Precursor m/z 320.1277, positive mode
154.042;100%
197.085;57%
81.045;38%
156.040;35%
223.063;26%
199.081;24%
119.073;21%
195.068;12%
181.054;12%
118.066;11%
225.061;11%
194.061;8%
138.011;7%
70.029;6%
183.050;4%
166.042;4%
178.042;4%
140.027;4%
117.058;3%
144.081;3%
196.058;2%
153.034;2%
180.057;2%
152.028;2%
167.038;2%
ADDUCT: [M+H]+
NEUTRAL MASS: 319.1200
FORMULA: C15H18ClN5O
SMILES: O=C(NCc1cc[nH]n1)N1CCN(c2ccccc2Cl)CC1
INSTRUMENT: Bruker timsTOF Pro 2
COLLISION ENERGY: 40 eV
CCS: 177.1
